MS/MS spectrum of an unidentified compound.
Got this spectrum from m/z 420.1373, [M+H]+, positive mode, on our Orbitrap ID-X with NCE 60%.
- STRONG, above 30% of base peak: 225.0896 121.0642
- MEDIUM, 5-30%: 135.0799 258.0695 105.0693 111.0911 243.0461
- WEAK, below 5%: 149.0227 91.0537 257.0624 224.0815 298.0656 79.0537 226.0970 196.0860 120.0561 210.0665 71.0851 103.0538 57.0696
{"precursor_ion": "C23H22N3O3S+", "fragments": "258.0695 C13H12N3OS+; 224.0815 C13H10N3O+; 135.0799 C9H11O+; 121.0642 C8H9O+; 105.0693 C8H9+; 91.0537 C7H7+", "formula": "C23H21N3O3S", "groups": "amide, lactam, methoxy, benzene ring, pyridine", "smiles": "COc1cccc(CCC(=O)Nc2ccc3c(c2)Sc2ncccc2C(=O)N3C)c1"}
